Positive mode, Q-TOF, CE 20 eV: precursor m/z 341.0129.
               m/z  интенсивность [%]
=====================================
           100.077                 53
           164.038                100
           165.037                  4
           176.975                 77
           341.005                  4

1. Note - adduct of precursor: [M+H]+
2. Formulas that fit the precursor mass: C12H3F3N4O5 (+0.2 ppm), C11H14Cl2N2O4S (+1.4 ppm), C11H9N4O5PS (+7.3 ppm), C9H13Cl2F3N2O2S (+8.6 ppm); 130 CHNOPSFCl formulas within 10 ppm
3. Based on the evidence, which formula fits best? C11H14Cl2N2O4S
4. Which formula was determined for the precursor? C11H15Cl2N2O4S+
5. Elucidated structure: O=S(=O)(Nc1cc(O)c(Cl)cc1Cl)N1CCCOCC1
